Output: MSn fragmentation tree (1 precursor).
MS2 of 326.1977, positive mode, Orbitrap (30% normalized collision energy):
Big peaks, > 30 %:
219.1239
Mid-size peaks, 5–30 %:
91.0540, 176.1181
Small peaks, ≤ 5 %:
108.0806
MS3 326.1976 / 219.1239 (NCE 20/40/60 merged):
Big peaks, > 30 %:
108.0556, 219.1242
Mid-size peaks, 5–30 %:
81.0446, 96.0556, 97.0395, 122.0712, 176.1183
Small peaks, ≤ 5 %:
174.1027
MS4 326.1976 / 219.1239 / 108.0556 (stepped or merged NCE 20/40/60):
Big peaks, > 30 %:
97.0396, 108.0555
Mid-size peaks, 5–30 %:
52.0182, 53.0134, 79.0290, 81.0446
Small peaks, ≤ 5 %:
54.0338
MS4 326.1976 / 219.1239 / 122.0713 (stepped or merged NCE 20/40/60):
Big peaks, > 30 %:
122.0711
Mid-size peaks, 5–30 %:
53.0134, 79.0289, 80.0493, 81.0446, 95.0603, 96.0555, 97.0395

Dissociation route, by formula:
C18H24N5O+, minus C7H9N gives C11H15N4O+, minus C6H9NO gives C5H6N3+
C18H24N5O+, minus C7H9N gives C11H15N4O+, minus C5H7NO gives C6H8N3+
Adduct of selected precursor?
[M+H]+
Composition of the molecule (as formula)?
C18H23N5O
What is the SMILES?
O=C(NCc1ccccc1)NCC1CCN(c2ncccn2)CC1
